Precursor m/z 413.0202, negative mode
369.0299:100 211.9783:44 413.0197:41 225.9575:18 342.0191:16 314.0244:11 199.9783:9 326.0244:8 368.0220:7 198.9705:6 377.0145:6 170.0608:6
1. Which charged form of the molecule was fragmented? [M-H]-
2. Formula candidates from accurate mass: C16H13F6O2PS (-0.8 ppm), C25H12ClFOS (-1.6 ppm), C14H17ClFO9P (-1.9 ppm), C19H12Cl2N4O3 (-2.8 ppm); 155 CHNOPSFCl formulas within 5 ppm
3. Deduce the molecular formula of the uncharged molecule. C19H12Cl2N4O3
4. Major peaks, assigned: 369.0299 C18H11Cl2N4O-; 368.0220 C18H10Cl2N4O-; 170.0608 C11H8NO-
5. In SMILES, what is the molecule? Cc1[nH]n(-c2nc3c(Cl)c(Cl)ccc3[nH]2)c(=O)c1C1OC(=O)c2ccccc21
6. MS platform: Orbitrap ID-X
7. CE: NCE 30
